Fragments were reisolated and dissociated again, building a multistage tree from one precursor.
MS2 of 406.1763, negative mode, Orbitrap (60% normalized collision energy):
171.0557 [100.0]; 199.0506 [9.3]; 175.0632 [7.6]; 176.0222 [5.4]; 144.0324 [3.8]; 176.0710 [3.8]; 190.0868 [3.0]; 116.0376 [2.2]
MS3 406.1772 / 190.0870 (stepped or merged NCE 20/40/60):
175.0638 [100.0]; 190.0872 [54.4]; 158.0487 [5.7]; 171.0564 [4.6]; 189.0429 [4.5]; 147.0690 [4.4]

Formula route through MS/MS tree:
C23H24N3O4-, minus C12H12N2O2 gives C11H12NO2-
adduct: [M-H]-
formula: C23H25N3O4
smiles: COc1ccc(C2CCCN2C(=O)CCc2nc(=O)c3ccccc3[nH]2)cc1OC
name: 2-{3-[2-(3,4-dimethoxyphenyl)pyrrolidin-1-yl]-3-oxopropyl}-3,4-dihydroquinazolin-4-one
